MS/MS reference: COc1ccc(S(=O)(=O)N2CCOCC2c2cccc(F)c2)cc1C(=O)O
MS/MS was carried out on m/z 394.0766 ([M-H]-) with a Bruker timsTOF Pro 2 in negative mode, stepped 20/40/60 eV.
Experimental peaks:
mz,intensity,formula
64.969,3,HO2S-
76.031,11,C6H4-
84.045,2,C4H6NO-
95.029,11,C6H4F-
107.049,12,C7H7O-
137.041,4,C8H6FO-
139.993,69,C6H4O2S-
141.001,32,C6H5O2S-
171.012,34,C7H7O3S-
180.083,7,C10H11FNO-
201.072,7,
228.034,4,C9H10NO4S-
244.045,60,C10H11FNO3S-
320.076,100,C16H15FNO3S-
350.086,31,C17H17FNO4S-
CCS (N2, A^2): 197.9
